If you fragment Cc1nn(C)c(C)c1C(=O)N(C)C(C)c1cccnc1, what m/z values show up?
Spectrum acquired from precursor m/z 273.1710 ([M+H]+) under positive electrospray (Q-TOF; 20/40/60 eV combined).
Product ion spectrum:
80.0500:5[C5H6N+] 93.0579:2[C6H7N+] 106.0660:15[C7H8N+] 108.0815:11[C7H10N+] 111.0926:4[C6H11N2+] 137.0719:100[C7H9N2O+] 150.1036:4[C8H12N3+] 168.1141:2[C8H14N3O+] 255.1616:2[C15H19N4+] 273.1716:84[C15H21N4O+]
Ion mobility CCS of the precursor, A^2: 168.8
